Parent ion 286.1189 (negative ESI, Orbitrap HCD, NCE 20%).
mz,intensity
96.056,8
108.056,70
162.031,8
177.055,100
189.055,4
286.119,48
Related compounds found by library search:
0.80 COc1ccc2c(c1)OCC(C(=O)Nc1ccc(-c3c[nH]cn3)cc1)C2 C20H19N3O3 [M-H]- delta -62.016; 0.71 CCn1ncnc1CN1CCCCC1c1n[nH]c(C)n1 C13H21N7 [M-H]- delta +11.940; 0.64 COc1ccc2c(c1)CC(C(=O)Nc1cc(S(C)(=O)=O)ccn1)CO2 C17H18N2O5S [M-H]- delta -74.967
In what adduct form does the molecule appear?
[M-H]-
State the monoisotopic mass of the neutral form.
287.1270
Formula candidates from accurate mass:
C11H21F3NO2P (-0.1 ppm), C15H17N3O3 (-2.8 ppm), C9H22ClN3O5 (+4.8 ppm); 12 CHNOPSFCl formulas within 5 ppm
What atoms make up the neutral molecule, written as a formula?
C15H17N3O3
What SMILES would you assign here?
c1(C)cc(NC(=O)C2COc3ccc(OC)cc3C2)n[nH]1
